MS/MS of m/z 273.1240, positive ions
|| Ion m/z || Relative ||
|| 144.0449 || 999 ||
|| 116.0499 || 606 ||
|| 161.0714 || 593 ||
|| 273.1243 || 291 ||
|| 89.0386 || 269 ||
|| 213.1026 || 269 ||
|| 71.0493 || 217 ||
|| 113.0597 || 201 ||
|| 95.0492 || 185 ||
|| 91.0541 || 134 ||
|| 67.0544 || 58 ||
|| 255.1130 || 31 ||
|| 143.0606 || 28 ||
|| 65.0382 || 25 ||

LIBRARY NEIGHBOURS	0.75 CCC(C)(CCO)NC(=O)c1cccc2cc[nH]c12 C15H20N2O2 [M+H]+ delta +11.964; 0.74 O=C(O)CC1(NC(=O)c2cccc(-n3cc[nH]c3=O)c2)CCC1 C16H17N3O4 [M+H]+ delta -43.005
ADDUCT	[M+H]+
NEUTRAL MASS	272.1161
FORMULA	C15H16N2O3
PRECURSOR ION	C15H17N2O3+
FRAGMENTS	213.1026 C13H13N2O+; 161.0714 C9H9N2O+; 144.0449 C9H6NO+; 116.0499 C8H6N+; 89.0386 C7H5+
DIAGNOSTIC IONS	91.0541 = benzyl/tropylium
GROUPS	carboxylic acid, amide, nitrile, benzene ring
SMILES	N#CCc1ccc(C(=O)NC(CC(=O)O)C2CC2)cc1
INSTRUMENT	Bruker timsTOF Pro 2
COLLISION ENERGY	stepped 20/40/60 eV
CCS	168.1
